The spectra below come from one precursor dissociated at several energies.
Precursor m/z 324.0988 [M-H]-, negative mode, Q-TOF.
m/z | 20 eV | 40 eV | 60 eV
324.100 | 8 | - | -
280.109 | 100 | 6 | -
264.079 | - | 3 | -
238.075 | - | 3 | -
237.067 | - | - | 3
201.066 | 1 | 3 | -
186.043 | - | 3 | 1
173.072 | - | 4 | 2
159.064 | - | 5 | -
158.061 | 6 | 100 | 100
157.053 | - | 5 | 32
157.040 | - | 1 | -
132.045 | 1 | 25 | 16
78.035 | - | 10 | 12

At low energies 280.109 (C16H14N3O2-) dominates the spectrum; 158.061 (C10H8NO-) does so at high energies.
1. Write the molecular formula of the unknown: C17H15N3O4
2. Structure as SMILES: C(=O)(O)c1ccc(C(=O)NC(C)c2ccc3c(c2)CC(=O)N3)cn1
